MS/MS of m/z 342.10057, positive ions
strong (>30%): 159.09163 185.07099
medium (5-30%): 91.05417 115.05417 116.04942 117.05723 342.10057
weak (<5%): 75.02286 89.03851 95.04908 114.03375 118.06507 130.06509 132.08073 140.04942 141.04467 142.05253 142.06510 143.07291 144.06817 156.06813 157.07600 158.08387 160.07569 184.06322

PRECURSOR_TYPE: [M+H]+
Empirical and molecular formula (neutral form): C18H16ClN3O2
Major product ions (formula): 185.07099 C11H9N2O+; 159.09163 C10H11N2+; 158.08387 C10H10N2+; 142.06510 C10H8N+; 141.04467 C9H5N2+; 130.06509 C9H8N+; 91.05417 C7H7+; 89.03851 C7H5+
Chemical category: Organoheterocyclic compounds / Quinolines and derivatives
Report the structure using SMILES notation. COc1ccc(Cl)cc1NC(=O)Nc1cc(C)nc2ccccc12
Instrument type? Orbitrap ID-X, MSn scans merged into one pseudo-MS2
Which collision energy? NCE 15/20/30/40/60 merged
